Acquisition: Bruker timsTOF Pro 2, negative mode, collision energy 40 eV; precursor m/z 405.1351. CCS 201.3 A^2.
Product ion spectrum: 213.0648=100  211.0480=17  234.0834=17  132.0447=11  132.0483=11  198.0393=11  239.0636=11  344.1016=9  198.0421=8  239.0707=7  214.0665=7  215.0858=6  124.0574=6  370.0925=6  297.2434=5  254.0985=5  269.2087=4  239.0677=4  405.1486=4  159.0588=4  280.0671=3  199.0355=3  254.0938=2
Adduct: [M-H]-
Formula: C20H18F4N4O
Groups: amide, benzene ring, pyridine, pyrazole, trifluoromethyl, aryl fluoride
Smiles: Cc1ccc(NC(=O)Cc2c(C)nn(-c3ccc(C(F)(F)F)cn3)c2C)c(F)c1
